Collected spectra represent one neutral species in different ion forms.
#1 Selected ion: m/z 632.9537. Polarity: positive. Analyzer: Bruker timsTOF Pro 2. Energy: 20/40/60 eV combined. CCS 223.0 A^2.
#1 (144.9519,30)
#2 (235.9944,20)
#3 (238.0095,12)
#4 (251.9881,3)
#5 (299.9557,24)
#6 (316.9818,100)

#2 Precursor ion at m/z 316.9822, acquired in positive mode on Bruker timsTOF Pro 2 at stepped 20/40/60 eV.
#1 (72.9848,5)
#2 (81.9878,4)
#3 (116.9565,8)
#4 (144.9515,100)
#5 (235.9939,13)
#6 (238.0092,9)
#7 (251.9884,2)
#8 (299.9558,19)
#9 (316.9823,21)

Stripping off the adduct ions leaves 315.9732 from 632.9537 as [2M+H]+; 315.9749 from 316.9822 as [M+H]+.
1. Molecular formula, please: C11H9ClN2O3S2
2. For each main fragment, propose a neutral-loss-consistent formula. from the [M+H]+ precursor, 299.9558 C11H7ClNO3S2+, 238.0092 C11H9ClNOS+, 235.9939 C11H7ClNOS+, 144.9515 C5H2ClOS+, 116.9565 C4H2ClS+
3. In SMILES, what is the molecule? NS(=O)(=O)c1ccc(NC(=O)c2sccc2Cl)cc1
4. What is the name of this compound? 3-chloro-N-(4-sulfamoylphenyl)thiophene-2-carboxamide
